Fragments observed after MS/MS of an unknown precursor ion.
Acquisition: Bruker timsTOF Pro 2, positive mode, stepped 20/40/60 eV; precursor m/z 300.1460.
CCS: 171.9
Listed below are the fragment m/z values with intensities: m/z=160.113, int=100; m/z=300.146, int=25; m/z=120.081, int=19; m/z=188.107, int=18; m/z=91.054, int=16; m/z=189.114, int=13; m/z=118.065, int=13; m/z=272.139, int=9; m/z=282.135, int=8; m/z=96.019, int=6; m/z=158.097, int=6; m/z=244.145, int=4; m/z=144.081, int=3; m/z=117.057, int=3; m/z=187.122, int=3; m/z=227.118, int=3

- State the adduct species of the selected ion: [M+H]+
- Uncharged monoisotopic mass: 299.1382
- Determine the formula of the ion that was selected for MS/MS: C15H18N5O2+
- Neutral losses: H2O (water) to 282.135
- So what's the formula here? C15H17N5O2
- Anyone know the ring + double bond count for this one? 10
- Structure, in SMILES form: c1[nH]nnc1C(=O)NC1CCCN(c2ccc(C)cc2)C1=O
